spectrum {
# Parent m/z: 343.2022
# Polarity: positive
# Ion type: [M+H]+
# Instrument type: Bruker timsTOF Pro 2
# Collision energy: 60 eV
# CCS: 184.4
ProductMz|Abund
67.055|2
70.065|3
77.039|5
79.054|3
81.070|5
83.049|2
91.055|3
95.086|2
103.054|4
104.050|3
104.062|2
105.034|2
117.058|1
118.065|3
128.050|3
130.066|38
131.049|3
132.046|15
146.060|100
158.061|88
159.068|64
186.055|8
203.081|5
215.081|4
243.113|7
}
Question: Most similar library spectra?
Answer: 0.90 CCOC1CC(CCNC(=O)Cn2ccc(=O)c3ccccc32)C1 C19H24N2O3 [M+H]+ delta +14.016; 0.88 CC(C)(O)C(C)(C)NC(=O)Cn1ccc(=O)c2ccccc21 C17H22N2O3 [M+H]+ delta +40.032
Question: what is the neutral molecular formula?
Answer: C20H26N2O3
Question: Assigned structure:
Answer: CC(C)(C)C1OCCC1CNC(=O)Cn1ccc(=O)c2ccccc21
